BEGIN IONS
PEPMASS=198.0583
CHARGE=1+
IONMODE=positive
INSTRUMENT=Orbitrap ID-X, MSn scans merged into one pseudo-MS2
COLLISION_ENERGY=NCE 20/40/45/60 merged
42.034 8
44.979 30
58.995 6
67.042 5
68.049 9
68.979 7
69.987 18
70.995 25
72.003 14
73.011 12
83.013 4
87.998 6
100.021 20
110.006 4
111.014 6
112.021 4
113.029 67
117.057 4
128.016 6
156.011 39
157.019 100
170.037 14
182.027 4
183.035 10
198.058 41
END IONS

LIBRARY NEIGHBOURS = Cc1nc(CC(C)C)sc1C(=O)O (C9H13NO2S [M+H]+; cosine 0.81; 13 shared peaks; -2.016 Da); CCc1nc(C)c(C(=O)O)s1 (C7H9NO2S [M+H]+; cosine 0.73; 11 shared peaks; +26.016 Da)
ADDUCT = [M+H]+
NEUTRAL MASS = 197.0510
FORMULA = C9H11NO2S
SMILES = Cc1nc(CC2CC2)sc1C(=O)O
NAME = 2-(cyclopropylmethyl)-4-methyl-1,3-thiazole-5-carboxylic acid
